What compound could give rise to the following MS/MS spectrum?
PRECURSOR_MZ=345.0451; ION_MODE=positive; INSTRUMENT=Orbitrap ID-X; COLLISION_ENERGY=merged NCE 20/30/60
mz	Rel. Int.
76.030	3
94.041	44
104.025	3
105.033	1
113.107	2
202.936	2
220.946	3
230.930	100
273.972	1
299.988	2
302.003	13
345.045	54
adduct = [M+H]+
formula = C13H17IN2O
smiles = CCN1CCN(C(=O)c2ccccc2I)CC1
